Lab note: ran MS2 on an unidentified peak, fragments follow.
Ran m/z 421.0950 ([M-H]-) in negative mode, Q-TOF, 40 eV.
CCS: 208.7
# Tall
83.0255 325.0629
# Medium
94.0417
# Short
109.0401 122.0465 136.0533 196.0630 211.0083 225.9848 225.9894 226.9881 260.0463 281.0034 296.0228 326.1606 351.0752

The [M-H]- assignment implies a neutral mass of 421.0950 + 1.0073 = 422.1023 Da.
formula_candidates=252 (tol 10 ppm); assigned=C18H20Cl2N6O2; error=-0.5 ppm; rdbe=11
Taking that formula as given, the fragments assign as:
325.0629 C14H15Cl2N4O-, loss of C4H4N2O
94.0417 C4H4N3-, loss of C14H15Cl2N3O2
83.0255 C3H3N2O-, loss of C15H16Cl2N4O
Which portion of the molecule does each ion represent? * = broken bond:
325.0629 *n1cc(C(=O)NC(CC)(CC)c2ccc(Cl)c(Cl)c2)nn1
83.0255 *c1noc(C)n1
Final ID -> CCC(CC)(NC(=O)c1cn(Cc2noc(C)n2)nn1)c1ccc(Cl)c(Cl)c1 | C18H20Cl2N6O2
